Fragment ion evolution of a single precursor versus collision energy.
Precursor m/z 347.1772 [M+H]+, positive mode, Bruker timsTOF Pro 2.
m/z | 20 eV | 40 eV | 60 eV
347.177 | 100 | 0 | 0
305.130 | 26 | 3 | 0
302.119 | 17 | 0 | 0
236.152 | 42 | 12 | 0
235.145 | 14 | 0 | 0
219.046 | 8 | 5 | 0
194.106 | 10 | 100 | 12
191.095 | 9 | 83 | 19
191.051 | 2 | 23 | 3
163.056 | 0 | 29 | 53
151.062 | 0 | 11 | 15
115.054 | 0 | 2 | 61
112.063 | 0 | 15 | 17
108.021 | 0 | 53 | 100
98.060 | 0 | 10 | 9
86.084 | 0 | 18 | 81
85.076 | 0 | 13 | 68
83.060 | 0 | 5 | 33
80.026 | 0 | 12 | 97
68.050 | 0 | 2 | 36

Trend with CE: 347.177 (C19H24FN2O3+) dominant early, 108.021 (C6H4O2+) dominant late.
FORMULA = C19H23FN2O3
SMILES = c1cccc(OCc2ccc(C(=O)N3CC(C)C(N(C)C)C3)o2)c1F
